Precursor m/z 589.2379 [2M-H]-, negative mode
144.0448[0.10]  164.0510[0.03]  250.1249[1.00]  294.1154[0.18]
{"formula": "C15H18FNO4", "fragments": "250.1249 C14H17FNO2-; 144.0448 C9H6NO-", "smiles": "O=C(O)Cc1ccc(NC(=O)COC2CCCC2)cc1F", "instrument": "Bruker timsTOF Pro 2", "collision_energy": "20/40/60 eV combined", "ccs": "232.8"}
